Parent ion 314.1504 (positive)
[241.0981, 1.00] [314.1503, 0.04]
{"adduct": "[M+H]+", "formula": "C17H19N3O3", "smiles": "C1(n2c(CCC(=O)N3CC(O)C3)nc3ccccc3c2=O)CC1", "name": "3-cyclopropyl-2-[3-(3-hydroxyazetidin-1-yl)-3-oxopropyl]-3,4-dihydroquinazolin-4-one", "instrument": "Bruker timsTOF Pro 2", "collision_energy": "20 eV", "ccs": "175.0"}
